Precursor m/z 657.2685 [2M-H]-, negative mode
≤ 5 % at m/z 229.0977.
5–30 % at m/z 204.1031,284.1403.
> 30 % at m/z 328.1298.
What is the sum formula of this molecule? C17H19N3O4
Which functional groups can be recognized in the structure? carboxylic acid; amide; benzene ring; pyrazole
SMILES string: C1(C(=O)Nc2ccn(CC(=O)O)n2)(c2ccccc2)CCOCC1
Instrument: Bruker timsTOF Pro 2
Which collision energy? 40 eV
Collision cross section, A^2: 250.6
